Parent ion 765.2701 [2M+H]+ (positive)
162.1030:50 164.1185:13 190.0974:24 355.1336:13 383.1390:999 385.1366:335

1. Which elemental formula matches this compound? C19H19ClN6O
2. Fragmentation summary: 383.1390 C19H20ClN6O+, 162.1030 C9H12N3+
3. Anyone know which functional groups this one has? amide, benzene ring, imidazole, aryl chloride
4. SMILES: Cc1c(C(=O)N2CCc3c(ncn3C3CC3)C2)nnn1-c1cccc(Cl)c1
5. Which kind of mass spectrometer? Bruker timsTOF Pro 2
6. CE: 40 eV
7. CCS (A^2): 262.3
